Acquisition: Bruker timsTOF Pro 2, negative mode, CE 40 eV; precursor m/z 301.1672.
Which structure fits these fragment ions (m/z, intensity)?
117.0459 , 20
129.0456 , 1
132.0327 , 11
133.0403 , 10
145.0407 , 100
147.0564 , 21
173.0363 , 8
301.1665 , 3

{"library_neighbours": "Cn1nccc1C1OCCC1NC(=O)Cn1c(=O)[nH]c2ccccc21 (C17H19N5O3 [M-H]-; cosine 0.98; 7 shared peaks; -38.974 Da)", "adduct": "[M-H]-", "neutral_mass": "302.1743", "formula": "C16H22N4O2", "precursor_ion": "C16H21N4O2-", "smiles": "c1cccc2c1[nH]c(=O)n2CC(=O)N1CCCC(C)C1CN"}
